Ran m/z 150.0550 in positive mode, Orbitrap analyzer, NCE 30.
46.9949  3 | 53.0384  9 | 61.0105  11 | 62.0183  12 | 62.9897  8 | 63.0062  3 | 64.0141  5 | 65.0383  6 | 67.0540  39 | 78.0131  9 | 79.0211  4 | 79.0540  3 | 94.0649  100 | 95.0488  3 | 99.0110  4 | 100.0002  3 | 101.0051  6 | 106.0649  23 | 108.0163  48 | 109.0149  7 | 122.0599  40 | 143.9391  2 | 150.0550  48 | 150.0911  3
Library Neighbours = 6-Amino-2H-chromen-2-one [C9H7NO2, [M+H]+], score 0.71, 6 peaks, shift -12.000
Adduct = [M+H-H2O]+
Formula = C8H9NO3
Class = Pyridine carboxaldehydes
Np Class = Alkaloids / Nicotinic acid alkaloids / Pyridine alkaloids
Smiles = Cc1ncc(CO)c(C=O)c1O
Name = pyridoxal
